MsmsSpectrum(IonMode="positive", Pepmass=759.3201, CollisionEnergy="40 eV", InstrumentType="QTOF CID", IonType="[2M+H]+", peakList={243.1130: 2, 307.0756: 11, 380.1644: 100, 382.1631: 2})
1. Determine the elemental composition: C18H25N3O4S
2. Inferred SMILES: CCN(CC)S(=O)(=O)c1ccc2nc(O)cc(C(=O)NCC(C)C)c2c1
